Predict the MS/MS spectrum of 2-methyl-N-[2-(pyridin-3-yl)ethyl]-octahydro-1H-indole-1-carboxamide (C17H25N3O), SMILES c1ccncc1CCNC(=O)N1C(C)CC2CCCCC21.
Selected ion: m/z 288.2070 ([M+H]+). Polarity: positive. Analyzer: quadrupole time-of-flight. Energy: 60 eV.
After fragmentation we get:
strong (>30%): 93.0580 [C6H7N+] 106.0660 [C7H8N+]
medium (5-30%): 77.0393 [C6H5+] 78.0349 [C5H4N+] 79.0549 [C6H7+] 81.0705 [C6H9+] 92.0499 [C6H6N+] 149.0720 [C8H9N2O+]
